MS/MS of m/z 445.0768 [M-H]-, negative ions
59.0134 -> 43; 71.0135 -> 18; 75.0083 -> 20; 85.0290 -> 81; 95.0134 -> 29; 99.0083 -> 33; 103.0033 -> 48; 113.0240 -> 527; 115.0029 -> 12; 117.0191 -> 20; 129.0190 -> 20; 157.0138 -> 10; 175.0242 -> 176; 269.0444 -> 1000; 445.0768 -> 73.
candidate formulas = C23H15FN4O3S (-1.8 ppm), C21H18O11 (-1.9 ppm), C16H17F6N2O4P (+2.4 ppm), C21H14F4N4OS (+3.7 ppm), C28H15ClN2O2 (+4.2 ppm); 184 CHNOPSFCl formulas within 5 ppm
formula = C21H18O11
fragments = 269.0444 C15H9O5-; 175.0242 C6H7O6-; 113.0240 C5H5O3-; 103.0033 C3H3O4-; 85.0290 C4H5O2-
rdbe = 13
np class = Shikimates and Phenylpropanoids / Flavonoids
smiles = O=C(O)C1OC(Oc2cc(O)c3c(=O)cc(-c4ccc(O)cc4)oc3c2)C(O)C(O)C1O
name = apigenin-7-O-glucuronide
reported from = Tanacetum parthenium, Scutellaria baicalensis, Scutellaria albida, Salvia fruticosa, among others
instrument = Orbitrap ID-X
collision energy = NCE 20%
